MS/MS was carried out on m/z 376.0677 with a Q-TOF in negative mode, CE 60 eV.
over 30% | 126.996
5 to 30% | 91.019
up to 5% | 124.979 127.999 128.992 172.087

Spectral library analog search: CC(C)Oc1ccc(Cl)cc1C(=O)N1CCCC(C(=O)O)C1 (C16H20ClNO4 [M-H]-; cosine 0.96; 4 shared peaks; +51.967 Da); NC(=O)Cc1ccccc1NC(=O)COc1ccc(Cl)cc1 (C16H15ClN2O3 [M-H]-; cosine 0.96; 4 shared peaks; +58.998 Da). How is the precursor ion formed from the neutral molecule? [M-H]-. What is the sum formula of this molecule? C18H14ClF2N3O2. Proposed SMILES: Cc1cn(-c2ccccc2)nc1NC(=O)c1cc(Cl)ccc1OC(F)F. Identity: 5-chloro-2-(difluoromethoxy)-N-(4-methyl-1-phenyl-1H-pyrazol-3-yl)benzamide.
